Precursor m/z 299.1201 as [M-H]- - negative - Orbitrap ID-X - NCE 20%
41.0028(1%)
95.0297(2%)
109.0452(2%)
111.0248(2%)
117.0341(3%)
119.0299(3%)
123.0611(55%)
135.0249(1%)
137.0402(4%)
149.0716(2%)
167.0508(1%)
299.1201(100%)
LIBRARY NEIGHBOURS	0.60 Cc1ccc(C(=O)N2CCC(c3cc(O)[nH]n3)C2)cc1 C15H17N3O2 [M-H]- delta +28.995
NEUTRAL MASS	300.1274
CANDIDATE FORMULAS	C17H17FN2O2 (-0.1 ppm), C11H25ClN2O3S (-0.2 ppm), C7H15F3N8O2 (+1.2 ppm), C14H21ClF4 (+1.9 ppm), C11H23Cl2FN4 (-3.3 ppm); 18 CHNOPSFCl formulas within 5 ppm
FORMULA	C17H17FN2O2
PRECURSOR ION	C17H16FN2O2-
FRAGMENTS	123.0611 C8H8F-
SMILES	CC(C(=O)Nc1cnc2c(c1)COCC2)c1cccc(F)c1
